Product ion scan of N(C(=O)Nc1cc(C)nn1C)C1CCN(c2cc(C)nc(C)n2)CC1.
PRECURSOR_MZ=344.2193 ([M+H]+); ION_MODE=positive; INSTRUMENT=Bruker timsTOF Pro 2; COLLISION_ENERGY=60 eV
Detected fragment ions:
- 30-100%: 136.087 [C7H10N3+], 190.134 [C11H16N3+], 233.140 [C12H17N4O+]
- 5-30%: 109.077 [C6H9N2+], 138.067 [C6H8N3O+], 207.161 [C11H19N4+]
- 0-5%: 107.062 [C6H7N2+], 110.072 [C5H8N3+], 112.088 [C5H10N3+], 151.086, 162.103 [C9H12N3+], 164.084 [C8H10N3O+]
